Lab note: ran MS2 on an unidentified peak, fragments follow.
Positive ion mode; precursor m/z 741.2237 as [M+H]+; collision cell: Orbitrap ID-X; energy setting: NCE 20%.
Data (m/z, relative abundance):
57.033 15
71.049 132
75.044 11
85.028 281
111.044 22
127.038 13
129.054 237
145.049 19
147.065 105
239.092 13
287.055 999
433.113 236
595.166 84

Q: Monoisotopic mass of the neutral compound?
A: 740.2164
Q: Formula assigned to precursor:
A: C33H41O19+
Q: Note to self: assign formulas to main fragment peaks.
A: 287.055 C15H11O6+, 129.054 C6H9O3+, 85.028 C4H5O2+
Q: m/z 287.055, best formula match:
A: C15H11O6+
Q: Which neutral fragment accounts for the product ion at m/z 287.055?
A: C18H30O13
Q: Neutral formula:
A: C33H40O19
Q: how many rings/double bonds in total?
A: 14
Q: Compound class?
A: Flavonoids
Q: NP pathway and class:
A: Shikimates and Phenylpropanoids; Flavonoids
Q: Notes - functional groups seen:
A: phenol, alcohol, glycoside, benzene ring
Q: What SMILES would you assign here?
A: CC1OC(Oc2c(-c3ccc(O)cc3)oc3cc(OC4OC(C)C(O)C(O)C4OC4OC(CO)C(O)C(O)C4O)cc(O)c3c2=O)C(O)C(O)C1O
Q: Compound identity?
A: Grosvenorine
Q: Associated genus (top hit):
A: Sedum
